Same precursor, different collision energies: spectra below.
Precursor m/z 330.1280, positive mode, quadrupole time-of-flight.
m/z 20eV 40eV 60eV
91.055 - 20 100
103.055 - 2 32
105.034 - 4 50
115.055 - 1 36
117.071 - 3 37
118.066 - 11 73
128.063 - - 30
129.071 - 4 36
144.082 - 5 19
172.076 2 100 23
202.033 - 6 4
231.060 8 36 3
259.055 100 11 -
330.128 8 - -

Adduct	[M+H]+
Fragments	259.055 C13H11N2O2S+; 231.060 C12H11N2OS+
Formula	C17H19N3O2S
Smiles	Cc1c(-c2ccccc2)[nH]c(SCC(=O)NCC2CC2)nc1=O
